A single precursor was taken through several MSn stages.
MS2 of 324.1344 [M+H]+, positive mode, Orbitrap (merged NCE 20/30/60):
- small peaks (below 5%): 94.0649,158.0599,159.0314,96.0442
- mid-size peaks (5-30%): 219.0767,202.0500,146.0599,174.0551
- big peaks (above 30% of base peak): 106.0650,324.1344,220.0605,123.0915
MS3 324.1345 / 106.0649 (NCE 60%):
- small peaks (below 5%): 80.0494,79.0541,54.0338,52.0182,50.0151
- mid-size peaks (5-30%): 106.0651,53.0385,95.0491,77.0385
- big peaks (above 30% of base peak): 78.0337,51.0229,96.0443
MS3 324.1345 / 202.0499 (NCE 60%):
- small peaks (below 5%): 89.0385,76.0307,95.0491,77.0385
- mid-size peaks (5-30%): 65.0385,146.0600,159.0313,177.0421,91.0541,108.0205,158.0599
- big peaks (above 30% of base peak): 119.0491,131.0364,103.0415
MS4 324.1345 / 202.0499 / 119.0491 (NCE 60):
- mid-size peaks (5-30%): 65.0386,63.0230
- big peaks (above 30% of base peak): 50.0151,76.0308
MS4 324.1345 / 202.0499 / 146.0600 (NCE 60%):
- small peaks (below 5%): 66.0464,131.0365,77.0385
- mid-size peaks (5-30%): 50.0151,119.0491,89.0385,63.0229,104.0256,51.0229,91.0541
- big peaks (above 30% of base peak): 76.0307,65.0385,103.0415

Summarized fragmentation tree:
C18H18N3O3+, minus C11H10N2O3 gives C7H8N+
C18H18N3O3+, minus C7H10N2 gives C11H8NO3+, minus C2O2 gives C9H8NO+
- Formula: C18H17N3O3
- In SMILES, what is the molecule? COc1ccc2c(=O)c(C(=O)NCCc3ccccn3)c[nH]c2c1
